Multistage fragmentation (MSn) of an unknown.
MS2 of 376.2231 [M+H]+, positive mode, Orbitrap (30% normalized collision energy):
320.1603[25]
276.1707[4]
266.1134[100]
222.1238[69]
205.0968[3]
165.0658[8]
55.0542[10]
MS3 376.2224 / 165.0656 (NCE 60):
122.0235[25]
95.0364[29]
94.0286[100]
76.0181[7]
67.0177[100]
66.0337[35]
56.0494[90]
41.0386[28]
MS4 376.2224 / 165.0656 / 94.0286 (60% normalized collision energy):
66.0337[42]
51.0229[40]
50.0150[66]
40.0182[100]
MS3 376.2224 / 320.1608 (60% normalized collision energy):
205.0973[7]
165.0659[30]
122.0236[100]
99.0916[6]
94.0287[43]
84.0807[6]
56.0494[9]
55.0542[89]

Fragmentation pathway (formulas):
C20H30N3O4+, minus C12H21NO2 gives C8H9N2O2+, minus C3H5NO gives C5H4NO+
C20H30N3O4+, minus C4H8 gives C16H22N3O4+
Anyone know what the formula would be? C20H29N3O4
Give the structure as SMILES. CC1CN(C(=O)OC(C)(C)C)CCN1C(=O)c1ccnc(OCC2CC2)c1
Proposed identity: tert-butyl 4-[2-(cyclopropylmethoxy)pyridine-4-carbonyl]-3-methylpiperazine-1-carboxylate
